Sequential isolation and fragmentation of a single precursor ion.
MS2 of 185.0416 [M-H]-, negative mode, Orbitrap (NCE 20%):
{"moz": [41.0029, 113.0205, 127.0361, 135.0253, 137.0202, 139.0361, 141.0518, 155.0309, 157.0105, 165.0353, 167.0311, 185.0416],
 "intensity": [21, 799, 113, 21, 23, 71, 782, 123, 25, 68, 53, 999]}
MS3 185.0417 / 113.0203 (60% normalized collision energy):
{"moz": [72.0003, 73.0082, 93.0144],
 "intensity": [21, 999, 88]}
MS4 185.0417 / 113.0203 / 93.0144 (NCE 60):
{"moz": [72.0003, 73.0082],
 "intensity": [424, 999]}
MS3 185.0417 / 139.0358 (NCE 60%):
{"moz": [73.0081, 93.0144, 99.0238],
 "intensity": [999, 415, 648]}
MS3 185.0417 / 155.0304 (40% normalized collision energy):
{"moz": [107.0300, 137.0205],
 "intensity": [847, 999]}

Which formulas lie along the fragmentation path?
C9H7F2O2-, minus C3H4O2 gives C6H3F2-, minus FH gives C6H2F-
C9H7F2O2-, minus CH2O2 gives C8H5F2-
C9H7F2O2-, minus CH2O gives C8H5F2O-
Formula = C9H8F2O2
Smiles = O=C(O)CCc1ccc(F)c(F)c1
Name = 3,4-Difluorohydrocinnamic acid
